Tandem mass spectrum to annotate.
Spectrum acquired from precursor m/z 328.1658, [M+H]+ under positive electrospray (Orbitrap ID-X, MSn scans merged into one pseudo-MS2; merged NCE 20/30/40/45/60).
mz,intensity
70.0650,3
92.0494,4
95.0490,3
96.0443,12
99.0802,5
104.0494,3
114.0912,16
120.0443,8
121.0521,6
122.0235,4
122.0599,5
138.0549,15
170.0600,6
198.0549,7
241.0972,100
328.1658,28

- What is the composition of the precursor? C18H22N3O3+
- Give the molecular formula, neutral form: C18H21N3O3
- Calculate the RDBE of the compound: 10
- Write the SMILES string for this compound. O=C(Nc1ccccc1)c1ccc(=O)n(CCN2CCOCC2)c1
- Putative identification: 1-[2-(MORPHOLIN-4-YL)ETHYL]-6-OXO-N-PHENYL-1,6-DIHYDROPYRIDINE-3-CARBOXAMIDE
